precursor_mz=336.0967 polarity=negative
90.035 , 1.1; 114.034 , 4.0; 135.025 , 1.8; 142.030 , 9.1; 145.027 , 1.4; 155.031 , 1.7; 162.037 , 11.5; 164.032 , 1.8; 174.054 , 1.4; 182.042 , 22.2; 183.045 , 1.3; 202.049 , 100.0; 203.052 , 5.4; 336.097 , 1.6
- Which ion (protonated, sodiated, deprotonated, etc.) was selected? [M-H]-
- Monoisotopic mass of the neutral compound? 337.1038
- Molecular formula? C16H14F3N3O2
- Fragmentation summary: 202.049 C9H7F3NO-, 182.042 C9H6F2NO-, 162.037 C9H5FNO-
- Lost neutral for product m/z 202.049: C7H6N2O
- Groups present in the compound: amide; benzene ring; pyrimidine; trifluoromethyl
- Structure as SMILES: CC(C(=O)N1CCOc2ccc(C(F)(F)F)cc21)c1cncnc1
- Instrument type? Bruker timsTOF Pro 2
- Which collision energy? stepped 20/40/60 eV
- CCS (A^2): 171.4
